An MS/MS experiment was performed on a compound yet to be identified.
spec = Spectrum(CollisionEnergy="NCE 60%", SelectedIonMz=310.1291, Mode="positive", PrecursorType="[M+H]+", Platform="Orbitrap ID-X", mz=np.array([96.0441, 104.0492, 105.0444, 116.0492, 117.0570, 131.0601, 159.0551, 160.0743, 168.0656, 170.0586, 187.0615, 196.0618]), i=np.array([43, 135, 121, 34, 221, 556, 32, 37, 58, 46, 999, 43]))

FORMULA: C16H15N5O2
SMILES: O=C(Nc1cn[nH]c1-c1ccccn1)c1noc2c1CCCC2
